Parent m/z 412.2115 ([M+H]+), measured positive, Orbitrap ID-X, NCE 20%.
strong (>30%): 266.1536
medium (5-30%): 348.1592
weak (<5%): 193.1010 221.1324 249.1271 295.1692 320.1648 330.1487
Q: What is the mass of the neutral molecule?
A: 411.2046
Q: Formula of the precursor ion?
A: C24H30NO5+
Q: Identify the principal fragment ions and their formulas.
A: 348.1592 C22H22NO3+, 266.1536 C18H20NO+, 249.1271 C18H17O+
Q: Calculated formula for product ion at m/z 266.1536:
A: C18H20NO+
Q: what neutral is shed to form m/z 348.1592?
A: C2H8O2
Q: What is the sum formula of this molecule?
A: C24H29NO5
Q: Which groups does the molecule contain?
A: carboxylic acid; ester; amide; benzene ring
Q: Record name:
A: Sacubitril
Q: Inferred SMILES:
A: CCOC(=O)C(C)CC(Cc1ccc(-c2ccccc2)cc1)NC(=O)CCC(=O)O
